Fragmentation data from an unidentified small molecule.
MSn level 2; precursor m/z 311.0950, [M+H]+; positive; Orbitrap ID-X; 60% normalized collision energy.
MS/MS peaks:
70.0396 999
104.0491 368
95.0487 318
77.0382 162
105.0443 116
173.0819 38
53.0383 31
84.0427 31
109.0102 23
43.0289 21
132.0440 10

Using [M+H]+, the arithmetic 311.0950 - 1.0073 gives 310.0877 Da for M.
Of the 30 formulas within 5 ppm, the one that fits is C16H14N4OS (-3.6 ppm, RDBE 12).
Major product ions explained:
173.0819 C9H9N4+, loss of C7H6OS
104.0491 C7H6N+, loss of C9H9N3OS
84.0427 C2H4N4+, loss of C14H11OS
77.0382 C6H5+, loss of C10H10N4OS; phenyl
70.0396 C2H4N3+, loss of C14H11NOS
For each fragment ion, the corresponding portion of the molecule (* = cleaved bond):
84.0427 *Nn1cnnc1
70.0396 *n1cnnc1
In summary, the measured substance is c1ccc(SC(C(=O)Nn2cnnc2)c2ccccc2)cc1, of composition C16H14N4OS.
